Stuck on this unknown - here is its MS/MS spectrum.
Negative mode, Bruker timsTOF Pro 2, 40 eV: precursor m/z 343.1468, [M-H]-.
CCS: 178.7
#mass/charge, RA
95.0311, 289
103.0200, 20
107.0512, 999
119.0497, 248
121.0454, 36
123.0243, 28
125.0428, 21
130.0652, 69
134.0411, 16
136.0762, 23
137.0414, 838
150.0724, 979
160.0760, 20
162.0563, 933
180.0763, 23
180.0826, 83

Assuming [M-H]-, what neutral mass results? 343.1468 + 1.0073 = 344.1541 Da.
We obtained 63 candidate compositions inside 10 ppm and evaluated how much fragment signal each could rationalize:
C19H21FN2O3 +1.3 ppm, 100%
C16H22F2N2O4 -2.0 ppm, 100%
C12H18F2N8O2 +5.8 ppm, 100%
Coverage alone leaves C19H21FN2O3 and C16H22F2N2O4 tied. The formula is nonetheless C19H21FN2O3 (+1.3 ppm, RDBE 10).
Proposed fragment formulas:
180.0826 C10H11FNO-, loss of C9H9NO2
162.0563 C9H8NO2-, loss of C10H12FNO
150.0724 C9H9FN-, loss of C10H11NO3
137.0414 C8H6FO-, loss of C11H14N2O2
130.0652 C9H8N-, loss of C10H12FNO3
119.0497 C8H7O-, loss of C11H13FN2O2
95.0311 C6H4F-, loss of C13H16N2O3
These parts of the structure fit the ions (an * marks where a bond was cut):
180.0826 *N1CCOC(c2cccc(F)c2)C1
162.0563 *C(=O)NCCc1cccc(O)c1
119.0497 *CCc1cccc(O)c1
95.0311 *c1cccc(F)c1
Answer: C19H21FN2O3, O=C(NCCc1cccc(O)c1)N1CCOC(c2cccc(F)c2)C1
